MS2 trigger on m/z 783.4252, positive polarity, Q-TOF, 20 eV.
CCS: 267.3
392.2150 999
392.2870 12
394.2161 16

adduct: [2M+H]+
formula: C18H28F3N3O3
rdbe: 5
